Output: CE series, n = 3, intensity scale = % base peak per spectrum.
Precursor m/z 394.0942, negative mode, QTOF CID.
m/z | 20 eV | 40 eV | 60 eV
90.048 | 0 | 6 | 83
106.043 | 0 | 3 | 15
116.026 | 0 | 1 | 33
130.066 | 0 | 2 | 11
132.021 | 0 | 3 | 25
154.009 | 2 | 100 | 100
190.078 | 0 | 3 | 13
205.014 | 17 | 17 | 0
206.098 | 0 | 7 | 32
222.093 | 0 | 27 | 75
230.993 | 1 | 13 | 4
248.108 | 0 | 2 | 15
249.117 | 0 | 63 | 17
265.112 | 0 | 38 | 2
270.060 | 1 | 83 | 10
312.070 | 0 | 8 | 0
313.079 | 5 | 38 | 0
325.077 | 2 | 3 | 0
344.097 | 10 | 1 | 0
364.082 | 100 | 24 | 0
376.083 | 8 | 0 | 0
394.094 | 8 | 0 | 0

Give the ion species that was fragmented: [M-H]-
Write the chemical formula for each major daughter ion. 364.082 C18H16F2NO3S-, 344.097 C18H18NO4S-, 270.060 C12H13FNO3S-, 248.108 C17H14NO-, 230.993 C9H5F2O3S-, 206.098 C15H12N-, 205.014 C8H7F2O2S-, 130.066 C9H8N-
Best-fit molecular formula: C19H19F2NO4S
Identity: 2-(4-difluoromethanesulfonylphenyl)-1-[1-(hydroxymethyl)-1,2,3,4-tetrahydroisoquinolin-2-yl]ethan-1-one
Give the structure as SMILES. S(=O)(=O)(c1ccc(CC(=O)N2CCc3ccccc3C2CO)cc1)C(F)F
